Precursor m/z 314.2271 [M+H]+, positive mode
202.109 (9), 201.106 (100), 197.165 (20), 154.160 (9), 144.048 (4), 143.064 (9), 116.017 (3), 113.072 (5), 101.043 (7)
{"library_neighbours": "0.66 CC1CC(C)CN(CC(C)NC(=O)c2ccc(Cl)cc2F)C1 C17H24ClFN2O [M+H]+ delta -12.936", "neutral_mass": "313.2188", "candidate_formulas": "C21H28FN (-2.4 ppm), C16H31N3OS (+3.3 ppm), C13H29F2N3O3 (+6.8 ppm), C18H32ClNO (+8.2 ppm), C15H30F3NO2 (-9.7 ppm); 10 CHNOPSFCl formulas within 10 ppm", "formula": "C16H31N3OS", "rdbe": "3", "groups": "tertiary amine, urea, thioether, piperidine", "smiles": "CC1CC(C)CN(CC(C)NC(=O)N2CCCSCC2)C1", "instrument": "Bruker timsTOF Pro 2", "collision_energy": "40 eV", "ccs": "175.4"}
